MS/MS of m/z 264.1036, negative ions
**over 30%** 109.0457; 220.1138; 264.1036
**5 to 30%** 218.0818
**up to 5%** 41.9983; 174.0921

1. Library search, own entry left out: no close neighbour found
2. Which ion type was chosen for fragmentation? [M-H]-
3. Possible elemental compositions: C12H18F3NS (-1.2 ppm), C14H16FNO3 (-2.1 ppm), C9H19N3O4S (+4.7 ppm); 11 CHNOPSFCl formulas within 5 ppm
4. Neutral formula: C14H16FNO3
5. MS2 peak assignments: 220.1138 C13H15FNO-, 218.0818 C12H12NO3-, 174.0921 C11H12NO-, 109.0457 C7H6F-
6. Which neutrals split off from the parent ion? CO2 (carbon dioxide) to 220.1138
7. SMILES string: Cc1ccc(C(=O)N2CCC(C)(C(=O)O)C2)c(F)c1
8. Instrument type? Orbitrap ID-X
9. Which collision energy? 20% (normalized)
